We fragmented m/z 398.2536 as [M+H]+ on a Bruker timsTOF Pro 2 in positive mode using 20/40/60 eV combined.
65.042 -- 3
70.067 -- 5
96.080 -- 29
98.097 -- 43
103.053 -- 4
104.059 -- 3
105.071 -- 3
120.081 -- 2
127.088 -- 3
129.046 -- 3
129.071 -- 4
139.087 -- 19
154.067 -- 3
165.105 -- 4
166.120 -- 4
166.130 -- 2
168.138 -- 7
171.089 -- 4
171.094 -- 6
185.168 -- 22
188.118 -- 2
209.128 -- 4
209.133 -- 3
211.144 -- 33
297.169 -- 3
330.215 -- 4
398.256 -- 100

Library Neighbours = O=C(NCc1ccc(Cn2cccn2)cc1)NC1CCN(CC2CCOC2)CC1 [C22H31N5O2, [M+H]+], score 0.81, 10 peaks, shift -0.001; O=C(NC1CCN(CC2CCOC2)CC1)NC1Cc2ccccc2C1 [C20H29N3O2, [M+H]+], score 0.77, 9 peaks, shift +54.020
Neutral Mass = 397.2478
Formula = C22H31N5O2
Smiles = O=C(NCc1cccc(Cn2cccn2)c1)NC1CCN(CC2CCOC2)CC1
Name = 1-{1-[(oxolan-3-yl)methyl]piperidin-4-yl}-3-({3-[(1H-pyrazol-1-yl)methyl]phenyl}methyl)urea
